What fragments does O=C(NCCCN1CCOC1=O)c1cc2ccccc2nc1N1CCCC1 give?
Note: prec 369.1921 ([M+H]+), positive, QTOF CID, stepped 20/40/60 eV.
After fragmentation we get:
mass: 128.050 height: 11 / mass: 156.045 height: 3 / mass: 167.074 height: 2 / mass: 168.074 height: 3 / mass: 178.066 height: 3 / mass: 180.081 height: 10 / mass: 181.079 height: 5 / mass: 182.084 height: 4 / mass: 183.056 height: 3 / mass: 184.063 height: 2 / mass: 197.072 height: 8 / mass: 197.108 height: 2 / mass: 205.076 height: 2 / mass: 206.084 height: 12 / mass: 207.092 height: 37 / mass: 210.079 height: 3 / mass: 225.103 height: 100 / mass: 369.194 height: 77
Ion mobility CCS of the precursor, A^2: 190.3
